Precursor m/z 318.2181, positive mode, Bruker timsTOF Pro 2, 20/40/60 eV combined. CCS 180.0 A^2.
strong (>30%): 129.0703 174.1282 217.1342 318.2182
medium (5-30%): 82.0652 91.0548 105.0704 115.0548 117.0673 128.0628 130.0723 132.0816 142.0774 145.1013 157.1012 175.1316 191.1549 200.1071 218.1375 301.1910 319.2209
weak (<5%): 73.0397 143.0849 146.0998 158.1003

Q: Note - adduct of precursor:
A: [M+H]+
Q: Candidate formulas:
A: C18H27N3O2 (+1.6 ppm), C13H28ClN7 (+4.3 ppm), C15H31N3O2S (-9.1 ppm), C16H26F3N3 (+9.3 ppm), C13H25F2N7 (-9.9 ppm); 12 CHNOPSFCl formulas within 10 ppm
Q: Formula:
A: C18H27N3O2
Q: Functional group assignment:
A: primary amine; urea; benzene ring; piperidine
Q: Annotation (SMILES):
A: NCC1(c2ccccc2)CCN(C(=O)NCC2CCCO2)CC1
Q: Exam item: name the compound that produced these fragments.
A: 4-(aminomethyl)-N-[(oxolan-2-yl)methyl]-4-phenylpiperidine-1-carboxamide
